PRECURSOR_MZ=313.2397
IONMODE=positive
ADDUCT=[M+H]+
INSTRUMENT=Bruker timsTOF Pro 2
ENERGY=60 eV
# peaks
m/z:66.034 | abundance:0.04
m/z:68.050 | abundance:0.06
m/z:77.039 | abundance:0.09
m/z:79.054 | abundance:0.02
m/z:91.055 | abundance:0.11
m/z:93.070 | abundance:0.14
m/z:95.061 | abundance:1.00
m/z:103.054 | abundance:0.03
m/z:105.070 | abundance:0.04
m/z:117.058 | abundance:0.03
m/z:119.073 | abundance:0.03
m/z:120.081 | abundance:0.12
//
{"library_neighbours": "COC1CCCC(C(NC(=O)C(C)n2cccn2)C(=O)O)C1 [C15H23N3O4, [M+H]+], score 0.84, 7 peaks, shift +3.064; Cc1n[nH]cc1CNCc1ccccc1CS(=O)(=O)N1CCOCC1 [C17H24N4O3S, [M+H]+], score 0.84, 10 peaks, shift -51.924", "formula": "C19H28N4", "fragments": "120.081 C8H10N+; 105.070 C8H9+; 95.061 C5H7N2+; 93.070 C7H9+; 91.055 C7H7+; 77.039 C6H5+; 68.050 C4H6N+; 66.034 C4H4N+", "smiles": "Cc1n[nH]cc1CNCc1ccc(CN2CCC(C)CC2)cc1"}
